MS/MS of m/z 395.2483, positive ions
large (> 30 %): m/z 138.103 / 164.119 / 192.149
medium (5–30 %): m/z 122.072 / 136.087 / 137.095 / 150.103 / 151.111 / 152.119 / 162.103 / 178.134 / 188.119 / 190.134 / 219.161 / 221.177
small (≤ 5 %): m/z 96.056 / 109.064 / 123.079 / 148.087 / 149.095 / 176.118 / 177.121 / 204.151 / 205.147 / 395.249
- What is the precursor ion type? [M+H]+
- Possible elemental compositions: C20H34N4O2S (+2.0 ppm), C27H35Cl (-4.3 ppm), C10H29F3N10O3 (+8.6 ppm); 42 CHNOPSFCl formulas within 10 ppm
- Provide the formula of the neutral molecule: C20H34N4O2S
- Assign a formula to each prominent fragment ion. 221.177 C12H21N4+, 219.161 C12H19N4+, 192.149 C11H18N3+, 190.134 C11H16N3+, 188.119 C11H14N3+, 178.134 C10H16N3+, 164.119 C9H14N3+, 138.103 C7H12N3+
- Loss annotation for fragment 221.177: C8H14O2S
- Determine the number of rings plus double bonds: 6
- Functional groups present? sulfonamide, piperidine
- Any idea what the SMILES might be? O=S(=O)(CCC1CCCCC1)N1CCCC(c2nnc3n2CCCCC3)C1
- Which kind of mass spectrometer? Bruker timsTOF Pro 2
- Which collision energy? 60 eV
- CCS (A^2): 200.9
